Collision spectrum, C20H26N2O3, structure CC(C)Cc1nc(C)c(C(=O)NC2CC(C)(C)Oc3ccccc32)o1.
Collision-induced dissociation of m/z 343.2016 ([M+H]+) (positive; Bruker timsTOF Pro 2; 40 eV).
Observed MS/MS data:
97.052 2 C5H7NO+
98.060 4 C5H8NO+
124.040 4 C6H6NO2+
140.059 8 C6H8N2O2+
140.107 10 C8H14NO+
141.066 9 C6H9N2O2+
161.097 3 C11H13O+
166.087 3 C9H12NO2+
183.113 100 C9H15N2O2+
